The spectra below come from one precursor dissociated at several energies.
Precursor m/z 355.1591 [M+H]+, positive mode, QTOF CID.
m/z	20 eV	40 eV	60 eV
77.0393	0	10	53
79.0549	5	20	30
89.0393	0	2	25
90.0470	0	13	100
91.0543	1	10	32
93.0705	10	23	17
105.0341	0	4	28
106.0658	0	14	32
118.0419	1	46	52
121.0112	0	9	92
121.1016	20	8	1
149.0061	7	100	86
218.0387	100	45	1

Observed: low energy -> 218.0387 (C10H8N3OS+) base peak; high energy -> 90.0470 (C7H6+) base peak.
1. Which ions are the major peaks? 218.0387 C10H8N3OS+; 149.0061 C8H5OS+; 121.1016 C9H13+; 121.0112 C7H5S+; 106.0658 C7H8N+; 105.0341 C7H5O+; 93.0705 C7H9+; 90.0470 C7H6+
2. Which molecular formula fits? C19H22N4OS
3. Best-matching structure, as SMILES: O=C(c1ccc(CSc2nnc[nH]2)cc1)N1CC2(CCC2)C1C1CC1
